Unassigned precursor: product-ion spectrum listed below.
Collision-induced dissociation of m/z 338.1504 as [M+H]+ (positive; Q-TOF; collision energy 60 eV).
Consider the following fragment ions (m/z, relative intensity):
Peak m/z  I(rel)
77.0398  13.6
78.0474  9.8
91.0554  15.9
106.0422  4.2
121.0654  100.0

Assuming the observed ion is [M+H]+, M is 338.1504 - 1.0073 = 337.1431 Da.
Mass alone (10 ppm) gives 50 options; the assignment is C19H19N3O3, error +1.4 ppm, RDBE 12.
Breaking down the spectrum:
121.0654 C8H9O+, loss of C11H11N3O2; methoxybenzyl
91.0554 C7H7+, loss of C12H13N3O3; benzyl/tropylium
78.0474 C6H6+, loss of C13H14N3O3
77.0398 C6H5+, loss of C13H15N3O3; phenyl
It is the C19H19N3O3 compound drawn as COc1ccc(CNc2nccn(-c3ccc(OC)cc3)c2=O)cc1.
